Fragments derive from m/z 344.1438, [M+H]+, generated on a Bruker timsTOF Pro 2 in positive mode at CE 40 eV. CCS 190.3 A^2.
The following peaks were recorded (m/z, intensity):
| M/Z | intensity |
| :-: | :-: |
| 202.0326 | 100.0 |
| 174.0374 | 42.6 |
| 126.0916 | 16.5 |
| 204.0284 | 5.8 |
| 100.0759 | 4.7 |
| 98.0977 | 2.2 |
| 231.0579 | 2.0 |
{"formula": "C18H21N3O2S", "precursor_ion": "C18H22N3O2S+", "diagnostic_ions": "100.0759 = methylene-morpholinium", "smiles": "Cc1nc(-c2ccc(C(=O)N3CC(N4CCOCC4)C3)cc2)cs1"}
